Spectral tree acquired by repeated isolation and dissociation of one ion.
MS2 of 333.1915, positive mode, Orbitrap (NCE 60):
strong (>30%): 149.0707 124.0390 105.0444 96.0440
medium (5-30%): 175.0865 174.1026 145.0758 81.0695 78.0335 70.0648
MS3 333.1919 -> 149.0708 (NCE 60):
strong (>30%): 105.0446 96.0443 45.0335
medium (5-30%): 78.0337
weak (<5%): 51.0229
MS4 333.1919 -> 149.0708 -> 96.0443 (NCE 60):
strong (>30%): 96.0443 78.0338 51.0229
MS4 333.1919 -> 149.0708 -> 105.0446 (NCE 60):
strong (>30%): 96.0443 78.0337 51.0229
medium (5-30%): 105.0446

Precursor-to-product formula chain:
C17H25N4O3+ -(C9H16N2O2)-> C8H9N2O+ -(C3H3N)-> C5H6NO+
C17H25N4O3+ -(C9H16N2O2)-> C8H9N2O+ -(C2H4O)-> C6H5N2+
Adduct	[M+H]+
Formula	C17H24N4O3
Smiles	O=C(NC1CCC(O)CC1)N1CCN(C(=O)c2ccccn2)CC1
